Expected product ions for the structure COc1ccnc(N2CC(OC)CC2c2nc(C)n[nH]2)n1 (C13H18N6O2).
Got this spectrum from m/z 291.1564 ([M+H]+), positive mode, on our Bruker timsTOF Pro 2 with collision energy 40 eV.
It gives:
  (150.0665) 999 C7H8N3O+
  (176.0821) 608 C9H10N3O+
  (134.0716) 573 C7H8N3+
  (182.0928) 559 C8H12N3O2+
  (107.0609) 310 C6H7N2+
  (109.0400) 214 C5H5N2O+
  (208.1083) 119 C10H14N3O2+
  (113.0713) 96
  (126.0664) 90 C5H8N3O+
  (151.0657) 86
  (84.0562) 65 C3H6N3+
  (167.0694) 53
  (70.0294) 49 C3H4NO+
  (135.0431) 42
  (122.0718) 39 C6H8N3+
  (144.0559) 34 C8H6N3+
  (138.0667) 30 C6H8N3O+
  (93.0452) 29 C5H5N2+
  (259.1305) 29 C12H15N6O+
  (78.0345) 27 C5H4N+
